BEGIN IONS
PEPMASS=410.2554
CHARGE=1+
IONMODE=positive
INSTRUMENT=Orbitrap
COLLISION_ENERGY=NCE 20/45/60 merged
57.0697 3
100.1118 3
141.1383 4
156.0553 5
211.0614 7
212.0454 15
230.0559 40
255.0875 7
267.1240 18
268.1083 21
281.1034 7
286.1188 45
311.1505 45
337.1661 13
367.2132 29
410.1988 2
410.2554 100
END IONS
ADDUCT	[M+H]+
NEUTRAL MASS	409.2478
FRAGMENTS	367.2132 C21H27N4O2+; 337.1661 C19H21N4O2+; 311.1505 C17H19N4O2+; 281.1034 C15H13N4O2+; 268.1083 C15H14N3O2+; 267.1240 C15H15N4O+; 255.0875 C13H11N4O2+; 212.0454 C11H6N3O2+
DIAGNOSTIC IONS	57.0697 = butyl cation
FORMULA	C23H31N5O2
SMILES	CC(C)CN1CCN(C(=O)c2cc3c(=O)n(CC(C)C)c4ccccc4n3n2)CC1
NAME	5-(2-METHYLPROPYL)-2-[4-(2-METHYLPROPYL)PIPERAZINE-1-CARBONYL]-4H,5H-PYRAZOLO[1,5-A]QUINOXALIN-4-ONE
